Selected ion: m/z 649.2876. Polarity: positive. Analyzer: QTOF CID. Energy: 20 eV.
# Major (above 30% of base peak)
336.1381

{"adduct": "[2M+Na]+", "formula": "C16H21F2NO3", "precursor_ion": "C32H42F4N2NaO6+", "fragments": "336.1381 C16H21F2NNaO3+", "rdbe": "6"}
